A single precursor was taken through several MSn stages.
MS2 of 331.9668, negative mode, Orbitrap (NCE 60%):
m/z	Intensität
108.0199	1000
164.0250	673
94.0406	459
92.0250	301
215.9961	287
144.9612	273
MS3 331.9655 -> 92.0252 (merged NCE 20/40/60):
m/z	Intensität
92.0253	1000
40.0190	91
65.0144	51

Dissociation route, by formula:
C11H8Cl2N3O3S- -(C7H6Cl2O3S)-> C4H2N3-
1. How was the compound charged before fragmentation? [M-H]-
2. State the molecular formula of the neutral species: C11H9Cl2N3O3S
3. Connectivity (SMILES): COc1nccnc1NS(=O)(=O)c1cccc(Cl)c1Cl
